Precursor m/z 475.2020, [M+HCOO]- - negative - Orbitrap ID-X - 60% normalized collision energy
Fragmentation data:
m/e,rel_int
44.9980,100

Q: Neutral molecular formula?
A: C22H30N4O3S
Q: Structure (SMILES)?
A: Cc1ccc(C(CN2CCOCC2)NC(=O)C(=O)NCCc2sc(C)nc2C)cc1
